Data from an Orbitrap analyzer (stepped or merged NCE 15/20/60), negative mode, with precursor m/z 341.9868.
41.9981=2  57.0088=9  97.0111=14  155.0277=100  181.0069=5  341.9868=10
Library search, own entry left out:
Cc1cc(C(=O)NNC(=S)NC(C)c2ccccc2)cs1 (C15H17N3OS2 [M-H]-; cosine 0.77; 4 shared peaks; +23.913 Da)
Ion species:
[M-H]-
MolecularFormula:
C13H11Cl2N3O2S
Assigned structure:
Cc1ccsc1C(=O)NNC(=O)Nc1ccc(Cl)c(Cl)c1
